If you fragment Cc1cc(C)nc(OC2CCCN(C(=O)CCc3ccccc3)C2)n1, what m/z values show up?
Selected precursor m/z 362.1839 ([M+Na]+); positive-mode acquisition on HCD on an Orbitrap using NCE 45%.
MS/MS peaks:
84.0805(41) "C5H10N+"
147.0526(100) "C6H8N2NaO+"
216.1384(32) "C14H18NO+"
238.1201(7) "C14H17NNaO+"
362.1843(20) "C20H25N3NaO2+"
